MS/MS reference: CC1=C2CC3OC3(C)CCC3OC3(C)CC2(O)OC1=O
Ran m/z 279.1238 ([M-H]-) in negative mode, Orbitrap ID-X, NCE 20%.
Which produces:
strong (>30%): 125.0245 126.0323
medium (5-30%): 57.0345 71.0502 73.0294 83.0503 123.0452 123.0816 135.0817 147.0816 151.0765 163.1129 165.0921 217.1229 [C14H17O2-] 261.1121 [C15H17O4-] 279.1224
